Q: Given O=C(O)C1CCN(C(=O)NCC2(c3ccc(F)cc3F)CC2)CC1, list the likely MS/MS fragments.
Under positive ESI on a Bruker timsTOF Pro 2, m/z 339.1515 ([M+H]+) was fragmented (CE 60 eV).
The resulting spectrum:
m/z 127.036 (100) C7H5F2+; 84.081 (63) C5H10N+; 112.076 (27) C6H10NO+; 139.036 (23) C8H5F2+; 67.054 (22) C5H7+; 119.030 (17); 94.065 (16) C6H8N+; 110.060 (12) C6H8NO+; 82.065 (10) C5H8N+; 65.038 (9) C5H5+; 77.039 (7) C6H5+; 151.036 (5) C9H5F2+; 130.085 (4) C6H12NO2+; 92.050 (4); 69.033 (4) C4H5O+; 146.053 (3).
CCS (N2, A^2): 175.9
